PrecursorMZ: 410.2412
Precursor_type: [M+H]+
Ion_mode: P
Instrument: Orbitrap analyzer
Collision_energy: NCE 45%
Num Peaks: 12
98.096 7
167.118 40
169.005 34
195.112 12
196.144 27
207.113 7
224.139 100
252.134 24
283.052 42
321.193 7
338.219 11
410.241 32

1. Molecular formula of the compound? C19H31N5O5
2. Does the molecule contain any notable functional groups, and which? amide; imide; tertiary amine; urea; carbamate; piperidine; piperazine
3. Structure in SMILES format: CCCN1CCC2(CC1)NC(=O)N(CC(=O)N1CCN(C(=O)OCC)CC1)C2=O
